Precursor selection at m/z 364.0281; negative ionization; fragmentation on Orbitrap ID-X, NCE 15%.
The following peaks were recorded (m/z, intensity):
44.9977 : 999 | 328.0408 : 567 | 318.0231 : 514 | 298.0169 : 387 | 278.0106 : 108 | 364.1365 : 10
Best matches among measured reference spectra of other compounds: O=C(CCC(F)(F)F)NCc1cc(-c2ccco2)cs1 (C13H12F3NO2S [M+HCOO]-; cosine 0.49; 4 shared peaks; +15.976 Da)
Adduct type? [M+HCOO]-
Formula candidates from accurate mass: C10H5N7O6 (-0.7 ppm), C8H5ClF3N9 (-3.0 ppm), C13H12F3NOS2 (-4.2 ppm); 37 CHNOPSFCl formulas within 5 ppm
Top-ranked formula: C13H12F3NOS2
Note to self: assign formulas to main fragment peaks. 318.0231 C13H11F3NOS2-; 298.0169 C13H10F2NOS2-
Which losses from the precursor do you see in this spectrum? CH2O2 (formic acid from the adduct) to 318.0231
Number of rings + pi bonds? 7
Can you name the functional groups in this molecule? amide, thiophene, trifluoromethyl
Compound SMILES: O=C(CCC(F)(F)F)NCc1cc(-c2ccsc2)cs1
